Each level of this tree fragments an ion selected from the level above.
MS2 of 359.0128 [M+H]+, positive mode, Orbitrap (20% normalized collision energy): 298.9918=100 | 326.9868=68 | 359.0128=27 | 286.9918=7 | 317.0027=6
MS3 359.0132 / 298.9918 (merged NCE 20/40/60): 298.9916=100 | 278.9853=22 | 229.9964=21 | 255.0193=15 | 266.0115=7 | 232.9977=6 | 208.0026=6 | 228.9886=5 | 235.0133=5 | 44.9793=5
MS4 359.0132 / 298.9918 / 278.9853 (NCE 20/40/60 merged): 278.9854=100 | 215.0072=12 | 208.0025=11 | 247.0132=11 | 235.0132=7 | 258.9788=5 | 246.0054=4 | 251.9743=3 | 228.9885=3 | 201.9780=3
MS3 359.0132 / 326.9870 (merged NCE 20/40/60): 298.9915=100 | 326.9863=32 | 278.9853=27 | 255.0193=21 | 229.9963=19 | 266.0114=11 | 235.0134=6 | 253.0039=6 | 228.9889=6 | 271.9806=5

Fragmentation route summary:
C14H10F3N2O2S2+, minus C2H4O2 gives C12H6F3N2S2+, minus FH gives C12H5F2N2S2+
C14H10F3N2O2S2+, minus CH4O gives C13H6F3N2OS2+
Formula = C14H9F3N2O2S2
Smiles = COC(=O)c1cc(C(F)(F)F)nc(SCc2cccs2)c1C#N
Name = methyl 3-cyano-2-[(2-thienylmethyl)sulfanyl]-6-(trifluoromethyl)isonicotinate
